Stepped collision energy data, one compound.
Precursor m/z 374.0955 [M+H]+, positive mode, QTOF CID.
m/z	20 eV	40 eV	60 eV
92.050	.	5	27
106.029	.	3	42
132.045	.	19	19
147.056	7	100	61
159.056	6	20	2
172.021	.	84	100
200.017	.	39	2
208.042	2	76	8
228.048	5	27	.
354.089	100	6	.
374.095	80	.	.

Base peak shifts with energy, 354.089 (C18H13FN3O4+) first, then 172.021 (C7H4F2NO2+) at the top of the ramp.
1. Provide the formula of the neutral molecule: C18H13F2N3O4
2. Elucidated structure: O=C(CCn1ncc(=O)c2ccccc21)Nc1ccc2c(c1)OC(F)(F)O2
3. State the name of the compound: N-(2,2-difluoro-1,3-dioxaindan-5-yl)-3-(4-oxo-1,4-dihydrocinnolin-1-yl)propanamide
